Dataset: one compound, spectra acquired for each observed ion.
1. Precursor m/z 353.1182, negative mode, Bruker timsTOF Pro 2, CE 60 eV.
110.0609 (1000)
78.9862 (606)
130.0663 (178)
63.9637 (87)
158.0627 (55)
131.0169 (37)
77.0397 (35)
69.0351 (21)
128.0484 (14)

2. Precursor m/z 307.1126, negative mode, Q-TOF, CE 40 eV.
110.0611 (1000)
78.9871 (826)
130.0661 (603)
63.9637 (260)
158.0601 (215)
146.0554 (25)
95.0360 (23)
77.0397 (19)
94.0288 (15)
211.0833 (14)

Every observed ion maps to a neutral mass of 308.1200 from 353.1182 as [M+HCOO]-, 308.1199 from 307.1126 as [M-H]-.
Question: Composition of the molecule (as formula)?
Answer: C15H20N2O3S
Question: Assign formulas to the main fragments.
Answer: from the [M+HCOO]- precursor, 158.0627 C10H8NO-, 130.0663 C9H8N-, 110.0609 C6H8NO-, 78.9862 CH3O2S-, 63.9637 O2S-
Question: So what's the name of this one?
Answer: 1-[(3S,4R)-4-methyl-1,1-dioxo-1lambda6-thiolan-3-yl]-3-[(1R,2S)-2-phenylcyclopropyl]urea
Question: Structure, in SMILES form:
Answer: CC1CS(=O)(=O)CC1NC(=O)NC1CC1c1ccccc1
